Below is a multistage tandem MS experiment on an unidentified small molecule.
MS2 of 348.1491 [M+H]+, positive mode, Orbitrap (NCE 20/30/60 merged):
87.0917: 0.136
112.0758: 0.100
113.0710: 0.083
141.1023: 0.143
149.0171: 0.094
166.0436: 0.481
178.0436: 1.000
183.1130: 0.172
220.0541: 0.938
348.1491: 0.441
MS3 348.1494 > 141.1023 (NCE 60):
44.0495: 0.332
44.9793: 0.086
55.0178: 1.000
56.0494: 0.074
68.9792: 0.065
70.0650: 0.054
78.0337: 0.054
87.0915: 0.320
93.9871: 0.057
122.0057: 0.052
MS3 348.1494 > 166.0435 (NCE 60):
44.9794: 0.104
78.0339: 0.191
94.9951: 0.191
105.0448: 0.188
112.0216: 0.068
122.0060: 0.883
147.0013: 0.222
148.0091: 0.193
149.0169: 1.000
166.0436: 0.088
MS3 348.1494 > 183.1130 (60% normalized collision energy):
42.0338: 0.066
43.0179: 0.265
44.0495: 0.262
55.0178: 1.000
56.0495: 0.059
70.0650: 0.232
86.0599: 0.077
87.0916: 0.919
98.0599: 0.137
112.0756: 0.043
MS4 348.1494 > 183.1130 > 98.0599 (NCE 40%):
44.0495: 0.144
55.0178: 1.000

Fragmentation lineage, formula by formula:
C16H22N5O2S+ -(C9H9N3OS)-> C7H13N2O+
C16H22N5O2S+ -(C9H14N2O2)-> C7H8N3S+
C16H22N5O2S+ -(C7H7N3S)-> C9H15N2O2+ -(C4H7NO)-> C5H8NO+
- Formula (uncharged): C16H21N5O2S
- Common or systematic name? 1-(4-acetylpiperazin-1-yl)-3-({5-methylthieno[2,3-d]pyrimidin-4-yl}amino)propan-1-one
- Structure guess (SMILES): O=C(CCNc1ncnc2scc(C)c12)N1CCN(C(C)=O)CC1
